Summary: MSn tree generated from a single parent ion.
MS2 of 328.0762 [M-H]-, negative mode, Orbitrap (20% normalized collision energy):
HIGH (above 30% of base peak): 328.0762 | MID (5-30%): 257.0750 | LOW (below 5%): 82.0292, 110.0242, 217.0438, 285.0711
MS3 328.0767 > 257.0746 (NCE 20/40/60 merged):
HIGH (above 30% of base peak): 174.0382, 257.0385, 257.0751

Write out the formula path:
C16H14N3O3S- -(C2HNO2)-> C14H13N2OS-
FORMULA	C16H15N3O3S
SMILES	c1ccc(-c2nc(C)cs2)cc1C(=O)NC1CCC(=O)NC1=O
